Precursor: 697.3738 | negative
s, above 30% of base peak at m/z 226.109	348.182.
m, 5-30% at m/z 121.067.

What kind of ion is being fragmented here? [2M-H]-. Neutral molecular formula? C19H27NO5. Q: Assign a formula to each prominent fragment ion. 348.182 C19H26NO5-, 226.109 C11H16NO4-, 121.067 C8H9O-. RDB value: 7. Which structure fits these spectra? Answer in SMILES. Cc1ccc(C)c(OCCC(=O)NCC(C(=O)O)C2CCOCC2)c1. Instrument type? Bruker timsTOF Pro 2. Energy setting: 40 eV. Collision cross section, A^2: 262.3.
